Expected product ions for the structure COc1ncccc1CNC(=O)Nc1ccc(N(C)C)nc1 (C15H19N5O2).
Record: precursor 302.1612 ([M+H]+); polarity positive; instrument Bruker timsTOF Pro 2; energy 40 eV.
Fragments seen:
164.0825 : 999 [C8H10N3O+]
149.0589 : 380
121.0401 : 209 [C6H5N2O+]
162.0668 : 75 [C8H8N3O+]
123.0795 : 46
148.0507 : 25 [C7H6N3O+]
120.0320 : 23
95.0608 : 22 [C5H7N2+]
CCS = 178.0
